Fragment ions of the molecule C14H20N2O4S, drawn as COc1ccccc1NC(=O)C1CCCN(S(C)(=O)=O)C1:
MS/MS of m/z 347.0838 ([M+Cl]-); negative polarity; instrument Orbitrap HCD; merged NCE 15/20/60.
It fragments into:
78.985 <25> / 83.050 <45> / 120.012 <61> / 122.061 <198> / 233.130 <384> / 311.107 <581> / 347.083 <1000>
